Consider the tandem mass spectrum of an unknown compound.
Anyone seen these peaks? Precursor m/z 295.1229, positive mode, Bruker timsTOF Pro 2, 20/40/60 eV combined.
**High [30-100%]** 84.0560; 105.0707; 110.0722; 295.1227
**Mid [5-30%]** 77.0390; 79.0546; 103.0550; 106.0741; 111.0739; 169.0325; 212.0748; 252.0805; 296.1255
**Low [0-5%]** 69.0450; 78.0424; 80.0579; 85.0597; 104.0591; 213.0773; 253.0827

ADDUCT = [M+H]+
FORMULA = C13H18N4O2S
SMILES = Cc1ccc(C)c(S(=O)(=O)NC(C)c2nncn2C)c1
